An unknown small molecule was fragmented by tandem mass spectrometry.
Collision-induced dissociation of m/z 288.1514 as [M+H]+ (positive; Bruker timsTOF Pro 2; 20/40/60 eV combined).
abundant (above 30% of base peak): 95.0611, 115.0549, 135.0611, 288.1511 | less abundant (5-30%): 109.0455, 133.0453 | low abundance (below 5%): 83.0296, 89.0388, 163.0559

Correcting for [M+H]+, the parent compound comes out at 288.1514 - 1.0073 = 287.1441 Da.
Of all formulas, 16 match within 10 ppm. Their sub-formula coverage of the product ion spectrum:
C13H19F2N3O2 -1.4 ppm, 76%
C16H18FN3O +2.6 ppm, 100%
C19H17N3 +6.5 ppm, 58%
C9H15F2N9 +7.9 ppm, 99%
C13H22FN3OS -9.2 ppm, 76%
best_formula=C16H18FN3O ppm_error=+2.6 rdbe=9
Explaining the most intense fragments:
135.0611 C9H8F+, loss of C7H11N3O
133.0453 C9H6F+, loss of C7H13N3O
109.0455 C7H6F+, loss of C9H13N3O; fluorobenzyl
Substructures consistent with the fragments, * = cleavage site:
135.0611 *C1(c2ccc(F)cc2)CC1
133.0453 *C1(c2ccc(F)cc2)CC1
With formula C16H18FN3O, the structure that explains the spectrum is CN(Cc1nccn1C)C(=O)C1(c2ccc(F)cc2)CC1.
